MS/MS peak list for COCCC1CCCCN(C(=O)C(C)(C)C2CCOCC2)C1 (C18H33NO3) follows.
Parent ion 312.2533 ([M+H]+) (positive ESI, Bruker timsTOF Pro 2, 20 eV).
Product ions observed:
127.112=999 C8H15O+;
312.255=684 C18H34NO3+;
162.128=110 C11H16N+;
155.107=107 C9H15O2+;
109.101=76 C8H13+;
280.229=57 C17H30NO2+;
188.108=54;
131.086=37;
158.154=36 C9H20NO+;
83.086=35 C6H11+;
83.049=26 C5H7O+
Collision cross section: 175.1
